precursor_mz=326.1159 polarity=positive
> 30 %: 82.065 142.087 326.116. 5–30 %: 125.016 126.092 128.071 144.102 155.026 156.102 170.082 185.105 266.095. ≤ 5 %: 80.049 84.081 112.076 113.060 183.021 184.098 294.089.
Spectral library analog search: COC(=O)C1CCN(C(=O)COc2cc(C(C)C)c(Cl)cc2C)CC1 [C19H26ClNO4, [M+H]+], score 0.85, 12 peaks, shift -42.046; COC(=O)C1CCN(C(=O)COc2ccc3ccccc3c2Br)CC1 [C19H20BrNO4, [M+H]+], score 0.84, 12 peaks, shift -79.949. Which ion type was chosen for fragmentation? [M+H]+. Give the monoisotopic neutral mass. 325.1081. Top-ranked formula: C16H20ClNO4. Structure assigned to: methyl 1-[2-(2-chloro-6-methylphenoxy)acetyl]piperidine-4-carboxylate. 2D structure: C(=O)(OC)C1CCN(C(=O)COc2c(C)cccc2Cl)CC1. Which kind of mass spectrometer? Bruker timsTOF Pro 2. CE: stepped 20/40/60 eV. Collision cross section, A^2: 175.7.
